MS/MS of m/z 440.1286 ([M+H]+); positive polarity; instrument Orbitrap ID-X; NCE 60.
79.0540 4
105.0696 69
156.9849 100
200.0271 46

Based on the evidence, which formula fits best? C22H19ClFN5O2
Any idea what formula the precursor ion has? C22H20ClFN5O2+
Top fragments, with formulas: 200.0271 C9H8ClFNO+, 156.9849 C7H3ClFO+, 105.0696 C8H9+
Enter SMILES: Cc1cccc(Cn2cnc3c(cnn3CCNC(=O)c3c(F)cccc3Cl)c2=O)c1
